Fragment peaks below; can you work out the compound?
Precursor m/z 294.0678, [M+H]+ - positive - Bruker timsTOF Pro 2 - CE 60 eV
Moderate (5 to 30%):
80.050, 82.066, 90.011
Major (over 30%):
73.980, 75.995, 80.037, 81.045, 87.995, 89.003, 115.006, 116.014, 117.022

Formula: C10H16ClN3O3S. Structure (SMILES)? Cn1ncc(Cl)c1S(=O)(=O)N1CC(O)C(C)(C)C1.
